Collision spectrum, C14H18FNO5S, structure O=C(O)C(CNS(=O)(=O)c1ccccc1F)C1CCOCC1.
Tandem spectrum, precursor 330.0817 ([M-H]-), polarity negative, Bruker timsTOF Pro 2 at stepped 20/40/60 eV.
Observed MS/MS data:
strong (over 30%)	174.004 [C6H5FNO2S-]
medium (5 to 30%)	77.965 [NO2S-], 110.041, 153.997 [C6H4NO2S-], 330.082 [C14H17FNO5S-]
CCS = 171.4
